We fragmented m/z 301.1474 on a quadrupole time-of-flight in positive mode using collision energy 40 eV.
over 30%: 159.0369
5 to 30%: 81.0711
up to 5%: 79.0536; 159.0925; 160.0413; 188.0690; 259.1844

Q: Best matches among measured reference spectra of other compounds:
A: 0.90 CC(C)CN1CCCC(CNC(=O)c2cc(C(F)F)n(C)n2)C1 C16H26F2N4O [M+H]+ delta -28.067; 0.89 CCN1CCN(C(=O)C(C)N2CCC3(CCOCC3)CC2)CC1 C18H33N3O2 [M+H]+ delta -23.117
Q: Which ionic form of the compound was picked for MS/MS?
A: [M+H]+
Q: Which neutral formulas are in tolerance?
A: C8H24N6O2S2 (-0.3 ppm), C13H18F2N4O2 (+1.1 ppm), C15H24O4S (+2.0 ppm), C13H26F2OS2 (+2.7 ppm), C9H25N4O3PS (+5.4 ppm); 29 CHNOPSFCl formulas within 10 ppm
Q: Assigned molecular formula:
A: C13H18F2N4O2
Q: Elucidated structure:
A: Cn1nc(C(=O)NCC2(C(N)=O)CCCC2)cc1C(F)F
